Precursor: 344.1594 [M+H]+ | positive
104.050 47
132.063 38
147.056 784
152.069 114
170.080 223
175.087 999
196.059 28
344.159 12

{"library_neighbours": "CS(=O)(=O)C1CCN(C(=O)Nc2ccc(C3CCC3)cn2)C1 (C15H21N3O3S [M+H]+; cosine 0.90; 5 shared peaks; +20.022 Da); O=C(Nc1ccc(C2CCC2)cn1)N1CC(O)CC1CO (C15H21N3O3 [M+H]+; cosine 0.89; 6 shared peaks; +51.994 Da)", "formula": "C16H20F3N3O2", "smiles": "O=C(Nc1ccc(C2CCC2)cn1)N1CCC(O)(C(F)(F)F)CC1", "name": "N-(5-cyclobutylpyridin-2-yl)-4-hydroxy-4-(trifluoromethyl)piperidine-1-carboxamide", "instrument": "Bruker timsTOF Pro 2", "collision_energy": "40 eV", "ccs": "181.2"}
